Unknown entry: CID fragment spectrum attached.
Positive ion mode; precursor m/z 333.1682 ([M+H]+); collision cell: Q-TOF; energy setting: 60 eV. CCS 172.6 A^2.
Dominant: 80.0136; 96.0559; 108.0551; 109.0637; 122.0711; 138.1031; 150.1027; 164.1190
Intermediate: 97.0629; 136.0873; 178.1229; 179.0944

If [M+H]+ is correct, the neutral compound is 333.1682 - 1.0073 = 332.1609 Da.
Accurate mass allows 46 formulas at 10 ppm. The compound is C15H20N6O3 (+3.7 ppm, 9 rings plus double bonds).
Main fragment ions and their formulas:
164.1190 C9H14N3+, loss of C6H7N3O3
150.1027 C8H12N3+, loss of C7H9N3O3
138.1031 C7H12N3+, loss of C8H9N3O3
136.0873 C7H10N3+, loss of C8H11N3O3
122.0711 C6H8N3+, loss of C9H13N3O3
108.0551 C5H6N3+, loss of C10H15N3O3
96.0559 C4H6N3+, loss of C11H15N3O3
Fragment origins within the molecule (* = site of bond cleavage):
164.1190 *C(C)c1nnc2n1CCCCC2
150.1027 *C(*)c1nnc2n1CCCCC2
138.1031 *c1nnc2n1CCCCC2
136.0873 *c1nnc2n1CCCCC2
Best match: C1CCCc2nnc(C(C)NC(=O)Cn3[nH]c(=O)ccc3=O)n2C1 [C15H20N6O3]
